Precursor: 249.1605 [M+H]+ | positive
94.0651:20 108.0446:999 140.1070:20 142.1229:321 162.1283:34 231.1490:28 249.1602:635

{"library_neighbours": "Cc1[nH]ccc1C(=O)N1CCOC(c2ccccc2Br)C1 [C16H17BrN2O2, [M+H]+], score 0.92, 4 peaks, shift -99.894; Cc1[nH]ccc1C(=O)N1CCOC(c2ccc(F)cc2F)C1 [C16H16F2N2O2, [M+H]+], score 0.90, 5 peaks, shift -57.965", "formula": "C14H20N2O2", "precursor_ion": "C14H21N2O2+", "smiles": "Cc1[nH]ccc1C(=O)N1CCOC2(CCCC2)C1", "instrument": "Bruker timsTOF Pro 2", "collision_energy": "20 eV", "ccs": "156.3"}
